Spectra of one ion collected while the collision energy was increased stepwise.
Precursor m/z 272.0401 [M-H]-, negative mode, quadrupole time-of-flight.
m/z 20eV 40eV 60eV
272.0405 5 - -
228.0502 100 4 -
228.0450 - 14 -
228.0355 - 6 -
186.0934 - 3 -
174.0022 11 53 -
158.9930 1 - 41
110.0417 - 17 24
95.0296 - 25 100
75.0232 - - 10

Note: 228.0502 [C10H11FNO2S-] is the top peak at low CE, replaced by 95.0296 [C6H4F-] once the energy is high.
Question: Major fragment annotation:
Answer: 228.0502 C10H11FNO2S-; 158.9930 C6H4FO2S-; 95.0296 C6H4F-; 75.0232 C6H3-
Question: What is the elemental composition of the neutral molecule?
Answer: C11H12FNO4S
Question: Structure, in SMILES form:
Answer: O=C(O)C1CCN(S(=O)(=O)c2cccc(F)c2)C1
